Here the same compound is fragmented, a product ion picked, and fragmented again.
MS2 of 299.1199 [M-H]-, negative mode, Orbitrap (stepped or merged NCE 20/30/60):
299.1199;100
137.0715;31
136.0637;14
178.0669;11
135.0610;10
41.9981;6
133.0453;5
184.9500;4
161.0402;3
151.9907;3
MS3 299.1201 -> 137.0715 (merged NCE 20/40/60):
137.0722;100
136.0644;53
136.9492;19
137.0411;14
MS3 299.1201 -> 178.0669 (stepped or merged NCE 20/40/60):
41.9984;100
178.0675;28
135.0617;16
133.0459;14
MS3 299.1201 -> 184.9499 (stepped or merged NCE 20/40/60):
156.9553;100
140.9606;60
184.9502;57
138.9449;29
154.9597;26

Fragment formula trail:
C17H16FN2O2- -(C10H7FO)-> C7H9N2O-
C17H16FN2O2- -(C7H7NO)-> C10H9FNO-
formula	C17H17FN2O2
smiles	O=C(Nc1noc2c1CCCC2)C1CC1c1ccc(F)cc1
